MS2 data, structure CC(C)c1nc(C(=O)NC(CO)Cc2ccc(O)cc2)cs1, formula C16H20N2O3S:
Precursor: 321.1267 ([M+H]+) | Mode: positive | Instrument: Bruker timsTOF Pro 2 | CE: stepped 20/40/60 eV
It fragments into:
107.0496 / 1.00,
154.0330 / 0.64,
321.1270 / 0.31,
303.1163 / 0.30,
171.0591 / 0.09,
77.0394 / 0.08,
83.9909 / 0.08,
150.0919 / 0.07,
172.0461 / 0.06,
133.0654 / 0.06,
126.0379 / 0.06,
105.0710 / 0.03,
197.0748 / 0.03,
153.0486 / 0.02,
121.0657 / 0.02
Collision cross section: 174.0
